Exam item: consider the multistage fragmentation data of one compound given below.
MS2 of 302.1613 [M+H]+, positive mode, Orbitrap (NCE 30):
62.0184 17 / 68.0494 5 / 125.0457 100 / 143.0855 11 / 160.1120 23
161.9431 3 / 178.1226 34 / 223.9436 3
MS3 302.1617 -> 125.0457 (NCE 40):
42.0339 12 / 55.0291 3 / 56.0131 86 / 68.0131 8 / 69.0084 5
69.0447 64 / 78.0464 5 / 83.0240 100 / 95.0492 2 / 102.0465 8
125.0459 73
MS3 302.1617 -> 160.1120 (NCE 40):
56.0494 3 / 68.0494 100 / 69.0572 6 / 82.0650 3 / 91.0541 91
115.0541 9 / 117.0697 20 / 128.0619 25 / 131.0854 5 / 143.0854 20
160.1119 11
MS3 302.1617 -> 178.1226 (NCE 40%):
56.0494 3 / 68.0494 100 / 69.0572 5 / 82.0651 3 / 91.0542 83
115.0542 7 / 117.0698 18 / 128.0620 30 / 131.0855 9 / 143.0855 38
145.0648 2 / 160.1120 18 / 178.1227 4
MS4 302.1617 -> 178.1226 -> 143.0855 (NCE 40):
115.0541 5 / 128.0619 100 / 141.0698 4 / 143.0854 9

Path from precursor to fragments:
C15H20N5O2+ -(C11H15NO)-> C4H5N4O+
C15H20N5O2+ -(C4H6N4O2)-> C11H14N+
C15H20N5O2+ -(C4H4N4O)-> C11H16NO+ -(H5NO)-> C11H11+
Neutral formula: C15H19N5O2. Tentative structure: C1C(Cc2ccccc2)C(O)CN1C(=O)Nc1cnnn1C.
